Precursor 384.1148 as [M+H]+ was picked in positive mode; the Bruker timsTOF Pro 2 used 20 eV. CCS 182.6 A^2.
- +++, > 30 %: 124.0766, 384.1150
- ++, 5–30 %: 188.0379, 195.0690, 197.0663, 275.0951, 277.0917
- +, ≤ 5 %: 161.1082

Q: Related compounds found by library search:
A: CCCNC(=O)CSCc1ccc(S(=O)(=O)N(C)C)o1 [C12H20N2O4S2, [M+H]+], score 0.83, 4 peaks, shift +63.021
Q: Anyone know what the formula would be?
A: C17H22ClN3O3S
Q: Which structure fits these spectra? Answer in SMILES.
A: CN(C)S(=O)(=O)c1ccc(CN2CCN(c3ccccc3Cl)CC2)o1
